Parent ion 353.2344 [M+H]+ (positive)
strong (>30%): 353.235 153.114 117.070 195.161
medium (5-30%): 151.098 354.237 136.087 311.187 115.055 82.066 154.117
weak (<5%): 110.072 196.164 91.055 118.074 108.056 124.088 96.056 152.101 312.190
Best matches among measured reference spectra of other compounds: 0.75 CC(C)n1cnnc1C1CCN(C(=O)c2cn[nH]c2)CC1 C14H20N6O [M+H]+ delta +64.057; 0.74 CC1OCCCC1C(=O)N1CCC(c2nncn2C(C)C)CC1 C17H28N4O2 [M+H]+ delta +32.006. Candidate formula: C21H28N4O. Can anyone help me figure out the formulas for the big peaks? 311.187 C18H23N4O+, 195.161 C10H19N4+, 153.114 C7H13N4+, 151.098 C7H11N4+, 136.087 C7H10N3+, 117.070 C9H9+, 115.055 C9H7+, 82.066 C5H8N+. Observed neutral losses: C3H6 (propene) to 311.187. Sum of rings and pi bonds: 10. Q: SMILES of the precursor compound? CC(C)n1cnnc1C1CCN(C(=O)CC2CCc3ccccc32)CC1. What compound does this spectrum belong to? 2-(2,3-dihydro-1H-inden-1-yl)-1-{4-[4-(propan-2-yl)-4H-1,2,4-triazol-3-yl]piperidin-1-yl}ethan-1-one. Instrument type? Bruker timsTOF Pro 2. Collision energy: 20/40/60 eV combined. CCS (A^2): 184.1.
